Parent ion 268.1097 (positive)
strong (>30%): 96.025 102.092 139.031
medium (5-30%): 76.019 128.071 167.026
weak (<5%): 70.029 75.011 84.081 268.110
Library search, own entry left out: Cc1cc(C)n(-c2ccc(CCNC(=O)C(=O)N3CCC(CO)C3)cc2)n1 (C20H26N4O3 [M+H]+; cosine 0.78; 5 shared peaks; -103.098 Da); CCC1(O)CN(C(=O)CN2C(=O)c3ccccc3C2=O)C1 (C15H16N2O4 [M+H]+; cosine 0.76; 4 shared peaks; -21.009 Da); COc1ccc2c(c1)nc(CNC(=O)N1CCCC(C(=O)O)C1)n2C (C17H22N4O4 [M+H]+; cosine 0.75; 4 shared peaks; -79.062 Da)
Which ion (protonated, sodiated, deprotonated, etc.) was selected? [M+H]+
State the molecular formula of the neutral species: C12H14FN3O3
Q: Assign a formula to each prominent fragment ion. 139.031 C6H4FN2O+; 102.092 C5H12NO+; 96.025 C5H3FN+
Any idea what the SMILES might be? CC1CN(C(=O)C(=O)Nc2ccc(F)cn2)CCO1
Which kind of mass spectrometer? Bruker timsTOF Pro 2
Which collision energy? stepped 20/40/60 eV
Collision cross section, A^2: 160.4
